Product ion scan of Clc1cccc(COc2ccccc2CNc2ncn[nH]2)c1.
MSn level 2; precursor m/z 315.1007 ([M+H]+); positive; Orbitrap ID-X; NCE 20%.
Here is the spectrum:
85.0507  178 <C2H5N4+>
97.0507  153 <C3H5N4+>
107.0490  74 <C7H7O+>
125.0151  802 <C7H6Cl+>
190.0849  31 <C9H10N4O+>
195.0804  40 <C14H11O+>
196.0881  23
209.0589  596
231.0573  999 <C14H12ClO+>
315.1006  382 <C16H16ClN4O+>
